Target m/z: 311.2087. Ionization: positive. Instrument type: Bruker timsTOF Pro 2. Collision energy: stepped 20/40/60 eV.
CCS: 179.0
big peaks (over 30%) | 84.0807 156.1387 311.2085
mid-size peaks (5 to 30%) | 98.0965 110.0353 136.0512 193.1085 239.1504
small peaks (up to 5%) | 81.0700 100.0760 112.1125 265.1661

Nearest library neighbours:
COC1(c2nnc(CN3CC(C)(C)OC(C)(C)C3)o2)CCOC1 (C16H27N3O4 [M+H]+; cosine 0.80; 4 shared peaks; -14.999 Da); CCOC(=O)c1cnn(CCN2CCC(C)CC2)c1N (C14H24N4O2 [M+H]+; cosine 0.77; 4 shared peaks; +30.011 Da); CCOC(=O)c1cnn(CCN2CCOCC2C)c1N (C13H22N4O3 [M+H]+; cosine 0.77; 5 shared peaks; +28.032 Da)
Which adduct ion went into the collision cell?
[M+H]+
Give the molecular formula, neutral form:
C15H26N4O3
Write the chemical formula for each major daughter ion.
239.1504 C11H19N4O2+, 193.1085 C9H13N4O+, 156.1387 C9H18NO+, 110.0353 C4H4N3O+, 84.0807 C5H10N+
Propose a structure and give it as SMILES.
CCOC(=O)c1cnn(CCN2CC(C)OC(C)(C)C2)c1N
